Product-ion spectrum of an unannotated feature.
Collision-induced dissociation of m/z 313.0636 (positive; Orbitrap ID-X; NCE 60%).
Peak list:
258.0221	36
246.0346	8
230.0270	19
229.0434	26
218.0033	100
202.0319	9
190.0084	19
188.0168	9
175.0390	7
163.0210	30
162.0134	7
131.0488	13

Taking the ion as [M+H]+, the neutral mass is 313.0636 - 1.0073 = 312.0563 Da.
5 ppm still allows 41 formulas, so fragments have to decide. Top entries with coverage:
C16H12N2O3S -1.7 ppm, 100%
C10H11F3N2O6 -1.9 ppm, 93%
C8H14ClFN6O2S -2.7 ppm, 100%
C9H12N8OS2 -3.9 ppm, 82%
C9H18ClN4O2PS -4.3 ppm, 85%
Parsimony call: C16H12N2O3S (-1.7 ppm, RDBE 12) beats C8H14ClFN6O2S, which covers the fragments equally but needs more heteroatom kinds.
Product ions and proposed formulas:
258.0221 C13H8NO3S+, loss of C3H5N
230.0270 C12H8NO2S+, loss of C4H5NO
202.0319 C11H8NOS+, loss of C5H5NO2
175.0390 C10H7O3+, loss of C6H6N2S
131.0488 C9H7O+, loss of C7H6N2O2S
These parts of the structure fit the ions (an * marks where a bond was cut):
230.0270 *c1ccc2cc(-c3csc(*)n3)c(=O)oc2c1
175.0390 *COc1ccc2cc(*)c(=O)oc2c1
This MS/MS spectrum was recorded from CCOc1ccc2cc(-c3csc(CC#N)n3)c(=O)oc2c1, which has the formula C16H12N2O3S.
